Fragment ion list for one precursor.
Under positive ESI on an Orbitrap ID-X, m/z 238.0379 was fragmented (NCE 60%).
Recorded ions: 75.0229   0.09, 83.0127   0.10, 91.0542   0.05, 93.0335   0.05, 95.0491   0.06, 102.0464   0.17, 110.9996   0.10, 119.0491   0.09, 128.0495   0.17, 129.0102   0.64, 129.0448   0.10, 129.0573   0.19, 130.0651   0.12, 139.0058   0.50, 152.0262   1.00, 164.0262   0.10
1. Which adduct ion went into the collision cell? [M+H]+
2. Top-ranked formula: C10H8ClN3O2
3. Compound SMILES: Cc1c(C(=O)O)nnn1-c1cccc(Cl)c1
4. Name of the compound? 1-(3-chlorophenyl)-5-methyl-1H-1,2,3-triazole-4-carboxylic acid
